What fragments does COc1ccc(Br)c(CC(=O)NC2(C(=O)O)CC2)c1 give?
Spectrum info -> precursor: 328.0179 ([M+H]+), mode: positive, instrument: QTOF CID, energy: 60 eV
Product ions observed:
198.9755 100
91.0543 89
89.0396 66
168.9645 65
120.0573 63
90.0476 48
92.0631 37
105.0340 24
77.0387 12
159.0688 7
155.9562 7
93.0331 4
169.9735 3
